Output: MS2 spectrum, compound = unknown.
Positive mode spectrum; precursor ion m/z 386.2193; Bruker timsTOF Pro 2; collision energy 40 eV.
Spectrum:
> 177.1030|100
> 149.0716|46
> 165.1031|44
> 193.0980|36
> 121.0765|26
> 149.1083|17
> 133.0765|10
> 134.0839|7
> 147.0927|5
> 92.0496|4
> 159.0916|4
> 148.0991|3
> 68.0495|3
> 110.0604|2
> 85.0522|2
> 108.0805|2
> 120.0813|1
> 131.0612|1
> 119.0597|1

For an [M+H]+ ion, the uncharged species has mass 386.2193 - 1.0073 = 385.2120 Da.
Tolerance 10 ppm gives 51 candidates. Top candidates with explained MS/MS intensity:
C17H28FN5O4 -1.3 ppm, 100%
C20H27N5O3 +1.6 ppm, 100%
C18H32N3O4P -2.6 ppm, 100%
Tied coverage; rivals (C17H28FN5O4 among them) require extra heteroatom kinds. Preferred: C20H27N5O3, +1.6 ppm, RDBE 10.
Assign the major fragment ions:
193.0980 C10H13N2O2+, loss of C10H15N3O
177.1030 C10H13N2O+, loss of C10H15N3O2
165.1031 C9H13N2O+, loss of C11H15N3O2
149.1083 C9H13N2+, loss of C11H15N3O3
149.0716 C8H9N2O+, loss of C12H19N3O2
147.0927 C9H11N2+, loss of C11H17N3O3
134.0839 C8H10N2+, loss of C12H18N3O3
133.0765 C8H9N2+, loss of C12H19N3O3
121.0765 C7H9N2+, loss of C13H19N3O3
Output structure CC1Cc2c(nn(C)c2C(=O)NCc2cccnc2N2CCOCC2)C(C)O1, formula C20H27N5O3.
